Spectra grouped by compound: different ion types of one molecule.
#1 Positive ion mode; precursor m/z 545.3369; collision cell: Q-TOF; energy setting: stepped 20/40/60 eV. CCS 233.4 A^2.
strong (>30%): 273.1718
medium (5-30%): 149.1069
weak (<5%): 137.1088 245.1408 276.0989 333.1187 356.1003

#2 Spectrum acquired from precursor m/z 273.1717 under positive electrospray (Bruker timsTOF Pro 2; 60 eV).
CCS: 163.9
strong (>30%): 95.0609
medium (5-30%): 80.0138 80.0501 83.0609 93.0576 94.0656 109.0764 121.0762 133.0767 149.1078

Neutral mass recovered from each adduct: 272.1648 from 545.3369 as [2M+H]+; 272.1644 from 273.1717 as [M+H]+.
Based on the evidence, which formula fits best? C15H20N4O
Determine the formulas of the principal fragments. from the [M+H]+ precursor, 133.0767 C8H9N2+, 121.0762 C7H9N2+, 95.0609 C5H7N2+, 80.0501 C5H6N+, 80.0138 C4H2NO+
Annotated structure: c1(C2CCCN(C(=O)C3(C#N)CCC3)C2)cc(C)[nH]n1
